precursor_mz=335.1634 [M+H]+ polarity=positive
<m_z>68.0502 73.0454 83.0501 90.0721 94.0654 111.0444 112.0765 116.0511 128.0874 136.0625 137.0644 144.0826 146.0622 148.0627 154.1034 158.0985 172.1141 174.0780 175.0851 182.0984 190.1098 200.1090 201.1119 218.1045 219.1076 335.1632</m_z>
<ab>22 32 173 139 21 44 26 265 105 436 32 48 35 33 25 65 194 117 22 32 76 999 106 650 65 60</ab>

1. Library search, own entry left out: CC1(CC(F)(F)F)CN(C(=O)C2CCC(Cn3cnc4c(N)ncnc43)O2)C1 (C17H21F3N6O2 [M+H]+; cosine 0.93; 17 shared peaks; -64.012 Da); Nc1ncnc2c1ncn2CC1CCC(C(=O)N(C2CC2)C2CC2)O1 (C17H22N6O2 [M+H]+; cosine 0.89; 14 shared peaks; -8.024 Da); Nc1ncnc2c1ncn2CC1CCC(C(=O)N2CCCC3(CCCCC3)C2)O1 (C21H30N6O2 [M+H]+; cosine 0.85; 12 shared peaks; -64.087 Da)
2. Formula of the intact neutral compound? C15H19FN6O2
3. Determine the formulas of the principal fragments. 200.1090 C10H15FNO2+; 172.1141 C9H15FNO+; 158.0985 C8H13FNO+; 144.0826 C7H11FNO+; 128.0874 C7H11FN+; 116.0511 C5H7FNO+; 90.0721 C4H9FN+; 83.0501 C5H7O+
4. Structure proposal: CC1(F)CN(C(=O)C2CCC(Cn3cnc4c(N)ncnc43)O2)C1
5. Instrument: Bruker timsTOF Pro 2
6. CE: 40 eV
7. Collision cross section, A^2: 179.6
